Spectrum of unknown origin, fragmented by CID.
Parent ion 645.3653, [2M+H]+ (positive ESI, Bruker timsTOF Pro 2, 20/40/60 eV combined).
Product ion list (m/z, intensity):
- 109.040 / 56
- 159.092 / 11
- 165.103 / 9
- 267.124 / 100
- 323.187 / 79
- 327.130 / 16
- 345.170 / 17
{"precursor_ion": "C38H45N8O2+", "formula": "C19H22N4O", "rdbe": "11", "smiles": "Cc1c(C(=O)NC2(c3cccc(C#N)c3)CC2)cnn1C(C)(C)C"}
